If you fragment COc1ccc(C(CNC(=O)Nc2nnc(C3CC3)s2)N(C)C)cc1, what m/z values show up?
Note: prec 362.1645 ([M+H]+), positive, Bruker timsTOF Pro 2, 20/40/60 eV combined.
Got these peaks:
68.049 4 C4H6N+
69.008 5 C2HN2O+
75.001 5
91.054 4 C7H7+
100.021 6
100.980 4
118.065 15 C8H8N+
121.065 11 C8H9O+
125.017 12 C5H5N2S+
133.057 5
135.068 6
142.044 20 C5H8N3S+
150.092 100 C9H12NO+
158.060 14 C10H8NO+
168.023 79 C6H6N3OS+
170.019 5
176.071 27 C10H10NO2+
221.129 12 C12H17N2O2+
317.107 62 C15H17N4O2S+
319.106 5
